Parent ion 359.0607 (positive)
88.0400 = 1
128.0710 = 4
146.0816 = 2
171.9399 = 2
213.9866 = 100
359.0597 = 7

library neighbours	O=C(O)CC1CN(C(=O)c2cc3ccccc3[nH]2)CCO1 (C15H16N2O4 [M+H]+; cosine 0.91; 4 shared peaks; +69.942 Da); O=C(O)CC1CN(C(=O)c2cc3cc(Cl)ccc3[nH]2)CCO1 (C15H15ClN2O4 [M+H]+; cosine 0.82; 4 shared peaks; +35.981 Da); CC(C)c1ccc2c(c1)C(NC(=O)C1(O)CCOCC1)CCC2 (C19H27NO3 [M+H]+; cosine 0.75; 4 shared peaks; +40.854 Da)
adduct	[M+H]+
formula	C14H19BrN2O4
fragments	213.9866 C8H9BrNO+, 128.0710 C6H10NO2+
smiles	CC(C)n1cc(Br)cc1C(=O)N1CCOC(CC(=O)O)C1
instrument	Bruker timsTOF Pro 2
collision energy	20 eV
ccs	173.7
